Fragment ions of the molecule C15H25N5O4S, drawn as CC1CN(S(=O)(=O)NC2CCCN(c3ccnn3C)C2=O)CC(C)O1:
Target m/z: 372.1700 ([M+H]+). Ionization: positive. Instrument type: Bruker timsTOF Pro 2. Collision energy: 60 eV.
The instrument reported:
# >30%
110.0724 [C5H8N3+] 98.0719 [C4H8N3+] 165.1143 [C8H13N4+]
# 5-30%
99.0562 96.0565 [C4H6N3+] 150.1034 [C8H12N3+] 124.0514 [C5H6N3O+] 229.0762 [C8H13N4O2S+] 97.0641 [C6H9O+] 108.0564 [C5H6N3+] 81.0456 [C4H5N2+] 148.0877 [C8H10N3+] 257.0718 [C9H13N4O3S+] 98.0971 [C6H12N+] 109.0765 [C6H9N2+] 166.0985 [C8H12N3O+]
